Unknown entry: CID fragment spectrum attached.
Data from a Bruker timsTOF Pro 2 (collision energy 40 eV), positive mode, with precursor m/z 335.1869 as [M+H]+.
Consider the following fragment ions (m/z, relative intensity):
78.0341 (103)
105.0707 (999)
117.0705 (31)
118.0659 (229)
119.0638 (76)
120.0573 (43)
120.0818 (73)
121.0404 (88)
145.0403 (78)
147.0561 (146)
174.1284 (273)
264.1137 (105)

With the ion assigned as [M+H]+, the free molecule has mass 335.1869 - 1.0073 = 334.1796.
Mass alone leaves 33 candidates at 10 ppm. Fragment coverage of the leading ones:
C20H22N4O +0.8 ppm, 97%
C17H23FN4O2 -2.6 ppm, 92%
C18H27N2O2P -4.2 ppm, 92%
C17H26N4OS -9.3 ppm, 95%
Record: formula C20H22N4O; mass accuracy +0.8 ppm; RDBE 12; chosen by fragment support.
Breaking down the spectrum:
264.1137 C16H14N3O+, loss of pyrrolidine (C4H9N)
174.1284 C12H16N+, loss of C8H7N3O
147.0561 C8H7N2O+, loss of C12H16N2
145.0403 C8H5N2O+, loss of C12H18N2
120.0818 C8H10N+, loss of C12H13N3O
118.0659 C8H8N+, loss of C12H15N3O
117.0705 C9H9+, loss of C11H14N4O
105.0707 C8H9+, loss of C12H14N4O
Structure: O=c1cc(NCc2ccccc2CN2CCCC2)nc2ccccn12 (C20H22N4O).
